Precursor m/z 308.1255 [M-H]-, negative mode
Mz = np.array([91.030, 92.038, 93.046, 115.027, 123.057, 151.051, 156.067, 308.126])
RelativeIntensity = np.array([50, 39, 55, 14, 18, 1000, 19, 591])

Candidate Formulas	C14H19N3O5 (+1.0 ppm), C9H19F4N3O4 (+5.2 ppm), C10H20F5N3S (+9.6 ppm); 31 CHNOPSFCl formulas within 10 ppm
Formula	C14H19N3O5
Groups	ester, amide, alcohol, methoxy, tertiary amine, pyridine, piperidine
Smiles	COC(=O)c1cccc(NC(=O)CN2CC(O)CC(O)C2)n1
Instrument	Bruker timsTOF Pro 2
Collision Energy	20/40/60 eV combined
Ccs	175.3
